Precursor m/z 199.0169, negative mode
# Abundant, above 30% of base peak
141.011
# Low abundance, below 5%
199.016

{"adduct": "[M-H]-", "neutral_mass": "200.0240", "candidate_formulas": "C9H9ClO3 (+0.8 ppm), C8H9O4P (+1.7 ppm), C7H11ClF2S (+1.9 ppm), C5H10FO5P (-4.1 ppm), C6H10ClFO4 (-4.9 ppm); 7 CHNOPSFCl formulas within 5 ppm", "formula": "C9H9ClO3", "precursor_ion": "C9H8ClO3-", "fragments": "141.011 C7H6ClO-", "class": "Phenoxyacetic acid derivatives", "smiles": "Cc1cc(Cl)ccc1OCC(=O)O", "name": "MCPA", "instrument": "Orbitrap ID-X", "collision_energy": "NCE 20%"}
